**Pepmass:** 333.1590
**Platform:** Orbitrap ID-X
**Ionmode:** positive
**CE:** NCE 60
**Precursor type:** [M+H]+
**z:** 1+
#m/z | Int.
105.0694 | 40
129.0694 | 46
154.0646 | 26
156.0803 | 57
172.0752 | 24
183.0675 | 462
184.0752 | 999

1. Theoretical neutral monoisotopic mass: 332.1525
2. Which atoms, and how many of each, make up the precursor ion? C21H21N2O2+
3. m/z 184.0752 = C12H10NO+
4. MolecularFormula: C21H20N2O2
5. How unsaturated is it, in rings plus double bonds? 13
6. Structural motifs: amide, benzene ring, pyridine
7. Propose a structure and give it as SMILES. Cc1cccc(CC(=O)NCc2cccc(Oc3ccccn3)c2)c1
